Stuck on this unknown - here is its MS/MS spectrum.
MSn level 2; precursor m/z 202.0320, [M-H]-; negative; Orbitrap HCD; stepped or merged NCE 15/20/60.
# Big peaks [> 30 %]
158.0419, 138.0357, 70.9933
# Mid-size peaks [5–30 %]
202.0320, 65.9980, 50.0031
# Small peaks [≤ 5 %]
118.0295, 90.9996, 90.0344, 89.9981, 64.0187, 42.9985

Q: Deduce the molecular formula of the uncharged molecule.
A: C8H7F2NO3
Q: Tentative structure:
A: O=C(O)c1oc(C2CC2)nc1C(F)F
